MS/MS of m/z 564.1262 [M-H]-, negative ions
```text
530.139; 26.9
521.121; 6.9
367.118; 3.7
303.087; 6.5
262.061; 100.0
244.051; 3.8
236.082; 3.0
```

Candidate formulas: C29H25F6NS2 (+0.4 ppm), C40H15N5 (+1.3 ppm), C14H34Cl2FN7O7S2 (+2.2 ppm), C29H23N7O2S2 (-3.5 ppm); 334 CHNOPSFCl formulas within 5 ppm. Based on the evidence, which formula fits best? C29H23N7O2S2. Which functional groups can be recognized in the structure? amide, ketone, benzene ring, piperidine, thiophene, imidazole, thiazole. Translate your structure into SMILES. O=C(c1ccccc1)c1ccc2nc(NC(=O)c3csc(C4CCN(c5ncnc6ccsc56)CC4)n3)[nH]c2c1. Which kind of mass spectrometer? Orbitrap ID-X. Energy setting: 45% (normalized).
